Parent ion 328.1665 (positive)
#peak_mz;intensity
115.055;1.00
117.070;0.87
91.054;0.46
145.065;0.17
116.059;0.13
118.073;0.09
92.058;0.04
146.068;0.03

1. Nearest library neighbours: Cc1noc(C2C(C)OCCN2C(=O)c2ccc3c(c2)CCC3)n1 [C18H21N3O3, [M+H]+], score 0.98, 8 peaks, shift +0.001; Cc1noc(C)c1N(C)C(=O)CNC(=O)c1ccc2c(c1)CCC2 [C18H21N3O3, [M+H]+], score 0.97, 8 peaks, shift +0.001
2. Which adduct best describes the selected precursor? [M+H]+
3. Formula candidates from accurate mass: C16H26NO4P (-2.2 ppm), C18H21N3O3 (+2.8 ppm), C11H26FN5OS2 (+9.0 ppm); 35 CHNOPSFCl formulas within 10 ppm
4. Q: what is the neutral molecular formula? C18H21N3O3
5. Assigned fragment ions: 117.070 C9H9+; 115.055 C9H7+; 91.054 C7H7+
6. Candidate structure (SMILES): Cc1noc(C2C(C)OCCN2C(=O)c2cccc3c2CCC3)n1
7. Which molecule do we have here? (2R,3S)-4-(2,3-dihydro-1H-indene-4-carbonyl)-2-methyl-3-(3-methyl-1,2,4-oxadiazol-5-yl)morpholine
8. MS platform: Bruker timsTOF Pro 2
9. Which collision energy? 60 eV
10. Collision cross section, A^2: 175.7
